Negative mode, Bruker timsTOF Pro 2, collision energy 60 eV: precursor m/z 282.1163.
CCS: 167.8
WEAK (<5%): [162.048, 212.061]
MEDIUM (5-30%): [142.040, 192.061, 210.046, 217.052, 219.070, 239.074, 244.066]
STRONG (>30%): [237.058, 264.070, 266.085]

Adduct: [M-H]-
Candidate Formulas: C15H14FN5 (+0.9 ppm), C8H22N5O2PS (+1.4 ppm), C11H23Cl2N3O (+6.2 ppm), C11H22FNO4S (-6.3 ppm), C12H20F3NOS (+6.4 ppm); 22 CHNOPSFCl formulas within 10 ppm
Formula: C15H14FN5
Fragments: 266.085 C14H9FN5-, 239.074 C13H8FN4-, 237.058 C13H6FN4-, 217.052 C13H5N4-, 142.040 C8H4N3-
Smiles: CN(C)c1ccc(Nc2ncnc3c(F)cccc23)cn1
Name: N5-(8-fluoroquinazolin-4-yl)-N2,N2-dimethylpyridine-2,5-diamine
